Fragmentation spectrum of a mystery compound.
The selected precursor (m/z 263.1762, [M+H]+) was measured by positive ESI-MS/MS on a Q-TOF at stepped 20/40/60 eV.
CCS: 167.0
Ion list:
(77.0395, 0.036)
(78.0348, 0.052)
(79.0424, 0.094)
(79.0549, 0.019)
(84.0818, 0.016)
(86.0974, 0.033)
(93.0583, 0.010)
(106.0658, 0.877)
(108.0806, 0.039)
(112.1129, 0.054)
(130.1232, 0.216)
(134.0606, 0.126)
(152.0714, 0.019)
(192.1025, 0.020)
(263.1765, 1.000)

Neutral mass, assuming [M+H]+: 263.1762 - 1.0073 = 262.1689 Da.
For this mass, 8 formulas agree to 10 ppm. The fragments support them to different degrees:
C12H23FN2O3 -1.3 ppm, 23%
C15H22N2O2 +3.0 ppm, 100%
C8H19FN8O +8.9 ppm, 34%
C12H26N2O2S -9.8 ppm, 20%
The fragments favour C15H22N2O2 (+3.0 ppm; RDBE 6).
Given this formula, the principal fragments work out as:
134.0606 C8H8NO+, loss of C7H15NO
130.1232 C7H16NO+, loss of C8H7NO
112.1129 C7H14N+, loss of C8H9NO2
108.0806 C7H10N+, loss of C8H13NO2
106.0658 C7H8N+, loss of C8H15NO2
86.0974 C5H12N+, loss of C10H11NO2
79.0424 C5H5N+, loss of C10H18NO2
78.0348 C5H4N+, loss of C10H19NO2
77.0395 C6H5+, loss of C9H18N2O2
Final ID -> n1cccc(C(C)C(=O)N2CCCOC(C)(C)C2)c1 | C15H22N2O2
